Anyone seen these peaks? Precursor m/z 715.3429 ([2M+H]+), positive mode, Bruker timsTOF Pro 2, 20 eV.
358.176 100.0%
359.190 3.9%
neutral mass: 357.1689
formula: C19H23N3O4
fragments: 358.176 C19H24N3O4+
